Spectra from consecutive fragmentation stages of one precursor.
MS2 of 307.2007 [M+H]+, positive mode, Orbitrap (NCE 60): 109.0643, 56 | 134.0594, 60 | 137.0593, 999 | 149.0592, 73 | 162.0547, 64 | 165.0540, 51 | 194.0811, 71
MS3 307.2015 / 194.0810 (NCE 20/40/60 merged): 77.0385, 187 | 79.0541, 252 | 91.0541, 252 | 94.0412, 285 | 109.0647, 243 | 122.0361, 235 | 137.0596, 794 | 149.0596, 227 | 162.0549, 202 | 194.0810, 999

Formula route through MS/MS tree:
C17H27N2O3+, minus C7H15N gives C10H12NO3+
FORMULA	C17H26N2O3
SMILES	COc1cccc(CNC2CC2)c1OCC(=O)NC(C)(C)C
